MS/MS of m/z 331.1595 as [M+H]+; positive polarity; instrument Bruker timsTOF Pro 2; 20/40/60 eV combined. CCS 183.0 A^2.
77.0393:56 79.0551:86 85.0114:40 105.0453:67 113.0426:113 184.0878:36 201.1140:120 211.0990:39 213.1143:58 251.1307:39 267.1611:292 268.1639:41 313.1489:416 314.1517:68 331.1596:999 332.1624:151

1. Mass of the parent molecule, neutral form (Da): 330.1514
2. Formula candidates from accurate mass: C11H21F3N4O4 (+2.2 ppm), C17H22N4OS (+2.4 ppm), C15H27N2O2PS (-2.6 ppm), C13H28ClFN2O2S (-6.6 ppm), C19H23ClN2O (+7.1 ppm); 46 CHNOPSFCl formulas within 10 ppm
3. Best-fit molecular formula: C17H22N4OS
4. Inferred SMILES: Cc1nc(-c2ccccn2)nc(NCC2(O)CCSCC2)c1C
